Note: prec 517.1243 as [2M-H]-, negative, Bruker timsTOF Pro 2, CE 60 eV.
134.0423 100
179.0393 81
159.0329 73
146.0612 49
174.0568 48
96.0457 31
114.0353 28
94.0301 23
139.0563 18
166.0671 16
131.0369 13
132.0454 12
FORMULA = C11H11F2NO4
FRAGMENTS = 179.0393 C9H6FNO2-; 146.0612 C9H8NO-; 134.0423 C5H6F2NO-
RDBE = 6
SMILES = CC1(C(=O)NCc2ccc(C(=O)O)o2)CC1(F)F
